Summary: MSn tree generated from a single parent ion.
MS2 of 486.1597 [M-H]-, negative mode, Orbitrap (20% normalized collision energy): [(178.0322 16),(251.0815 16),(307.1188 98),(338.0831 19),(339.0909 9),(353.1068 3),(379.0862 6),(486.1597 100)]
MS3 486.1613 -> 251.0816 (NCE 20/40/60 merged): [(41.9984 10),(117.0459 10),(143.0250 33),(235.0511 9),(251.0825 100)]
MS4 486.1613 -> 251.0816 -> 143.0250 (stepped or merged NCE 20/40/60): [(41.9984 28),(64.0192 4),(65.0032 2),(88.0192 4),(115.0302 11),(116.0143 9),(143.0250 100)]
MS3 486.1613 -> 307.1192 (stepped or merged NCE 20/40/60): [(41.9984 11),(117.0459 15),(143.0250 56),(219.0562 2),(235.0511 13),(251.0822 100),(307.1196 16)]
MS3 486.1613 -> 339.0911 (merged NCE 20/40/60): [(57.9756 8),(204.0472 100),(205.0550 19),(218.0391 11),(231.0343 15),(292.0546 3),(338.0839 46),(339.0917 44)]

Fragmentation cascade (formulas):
C26H24N5O3S- -(C9H9NOS)-> C17H15N4O2-
C26H24N5O3S- -(C9H9NO)-> C17H15N4O2S-
{"formula": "C26H25N5O3S", "name": "2-methoxy-N-[4-(4-methyl-5-{[2-oxo-2-(4-toluidino)ethyl]sulfanyl}-4H-1,2,4-triazol-3-yl)phenyl]benzamide", "smiles": "COc1ccccc1C(=O)Nc1ccc(-c2nnc(SCC(=O)Nc3ccc(C)cc3)n2C)cc1"}
